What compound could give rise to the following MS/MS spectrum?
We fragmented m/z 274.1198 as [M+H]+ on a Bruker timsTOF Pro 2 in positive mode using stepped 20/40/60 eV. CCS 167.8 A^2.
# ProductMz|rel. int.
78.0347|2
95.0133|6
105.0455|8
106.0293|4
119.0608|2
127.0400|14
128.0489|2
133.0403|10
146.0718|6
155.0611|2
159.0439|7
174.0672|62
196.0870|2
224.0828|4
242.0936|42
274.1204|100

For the [M+H]+ case the neutral comes to 274.1198 - 1.0073 = 273.1125 Da.
10 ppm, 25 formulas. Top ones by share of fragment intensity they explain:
C6H17ClFN7O2 +3.3 ppm, 61%
C14H15N3O3 +4.3 ppm, 95%
C9H16ClN7O +7.5 ppm, 41%
C8H16N7O2P +8.1 ppm, 65%
C11H16F5NO -9.8 ppm, 42%
Fragments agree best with C14H15N3O3, which has 9 rings plus double bonds and a +4.3 ppm error.
Diagnostic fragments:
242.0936 C13H12N3O2+, loss of methanol (CH4O)
174.0672 C9H8N3O+, loss of C5H8O2
146.0718 C8H8N3+, loss of C6H8O3
127.0400 C6H7O3+, loss of C8H9N3
95.0133 C5H3O2+, loss of C9H13N3O
Here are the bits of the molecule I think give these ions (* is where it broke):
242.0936 *C(=O)C1(C(=O)Nc2ccc3c(C)n[nH]c3c2)CC1
174.0672 *C(=O)Nc1ccc2c(C)n[nH]c2c1
146.0718 *Nc1ccc2c(C)n[nH]c2c1
127.0400 *C(=O)C1(C(=O)OC)CC1
The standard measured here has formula C14H15N3O3 and structure O(C)C(=O)C1(C(=O)Nc2ccc3c(C)n[nH]c3c2)CC1.
